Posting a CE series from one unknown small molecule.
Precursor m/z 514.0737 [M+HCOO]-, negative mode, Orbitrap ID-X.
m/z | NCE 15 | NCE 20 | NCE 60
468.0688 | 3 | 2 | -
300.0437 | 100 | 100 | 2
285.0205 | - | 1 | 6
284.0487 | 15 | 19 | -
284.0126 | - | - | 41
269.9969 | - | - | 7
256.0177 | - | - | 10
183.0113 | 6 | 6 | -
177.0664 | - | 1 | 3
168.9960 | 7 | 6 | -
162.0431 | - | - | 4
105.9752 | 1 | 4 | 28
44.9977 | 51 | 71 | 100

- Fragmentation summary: 300.0437 C14H10N3O3S-, 284.0487 C14H10N3O2S-, 284.0126 C13H6N3O3S-, 256.0177 C12H6N3O2S-, 105.9752 C5NS-
- what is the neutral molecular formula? C22H19N3O5S2
- Class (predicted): Organoheterocyclic compounds > Benzimidazoles
- Putative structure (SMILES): COc1cc2ncn(-c3cc(OCc4ccccc4S(C)(=O)=O)c(C#N)s3)c2cc1OC
